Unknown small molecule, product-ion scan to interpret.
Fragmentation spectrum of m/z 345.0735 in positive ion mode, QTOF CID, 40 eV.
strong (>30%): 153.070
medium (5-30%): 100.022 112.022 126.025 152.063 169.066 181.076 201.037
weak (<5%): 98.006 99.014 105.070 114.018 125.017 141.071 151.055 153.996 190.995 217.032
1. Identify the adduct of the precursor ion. [M+H]+
2. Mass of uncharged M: 344.0653
3. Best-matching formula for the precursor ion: C17H17N2O2S2+
4. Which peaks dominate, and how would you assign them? 153.070 C12H9+, 152.063 C12H8+, 112.022 C5H6NS+
5. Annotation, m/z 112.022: C5H6NS+
6. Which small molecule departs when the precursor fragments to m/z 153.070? C5H8N2O2S2
7. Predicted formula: C17H16N2O2S2
8. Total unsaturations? 11
9. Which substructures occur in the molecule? sulfonamide, benzene ring, thiazole
10. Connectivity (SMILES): O=S(=O)(NCCc1nccs1)c1ccc(-c2ccccc2)cc1
